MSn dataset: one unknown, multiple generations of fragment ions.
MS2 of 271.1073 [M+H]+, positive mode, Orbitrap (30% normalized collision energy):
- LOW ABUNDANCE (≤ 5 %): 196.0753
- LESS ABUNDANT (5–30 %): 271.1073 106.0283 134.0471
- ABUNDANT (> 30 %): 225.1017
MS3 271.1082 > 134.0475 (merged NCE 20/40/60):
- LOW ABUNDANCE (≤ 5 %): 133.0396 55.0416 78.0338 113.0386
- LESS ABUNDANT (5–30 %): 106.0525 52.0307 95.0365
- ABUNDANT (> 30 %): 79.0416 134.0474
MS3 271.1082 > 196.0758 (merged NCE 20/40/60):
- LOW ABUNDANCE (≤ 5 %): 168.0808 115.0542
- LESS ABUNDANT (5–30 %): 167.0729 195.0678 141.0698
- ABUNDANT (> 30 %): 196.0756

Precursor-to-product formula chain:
C15H15N2O3+ -(C8H9O2)-> C7H6N2O+
Formula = C15H14N2O3
Smiles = O=C(NC(Cc1ccccc1)C(=O)O)c1cccnc1
Name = 3-phenyl-2-[(pyridin-3-yl)formamido]propanoic acid
